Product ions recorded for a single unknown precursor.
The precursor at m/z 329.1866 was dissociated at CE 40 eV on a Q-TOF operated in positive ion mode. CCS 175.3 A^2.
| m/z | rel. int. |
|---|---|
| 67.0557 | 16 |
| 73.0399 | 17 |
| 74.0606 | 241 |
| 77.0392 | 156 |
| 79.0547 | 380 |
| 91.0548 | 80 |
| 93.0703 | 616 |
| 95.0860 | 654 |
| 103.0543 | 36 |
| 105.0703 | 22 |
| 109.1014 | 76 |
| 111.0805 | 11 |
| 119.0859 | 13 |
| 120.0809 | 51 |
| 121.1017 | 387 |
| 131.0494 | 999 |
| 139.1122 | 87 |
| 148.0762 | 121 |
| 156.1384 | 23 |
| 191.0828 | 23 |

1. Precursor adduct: [M+H]+
2. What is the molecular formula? C19H24N2O3
3. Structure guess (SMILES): C(NC(=O)NC1CCOC2(CCCC2)C1)c1coc2ccccc12
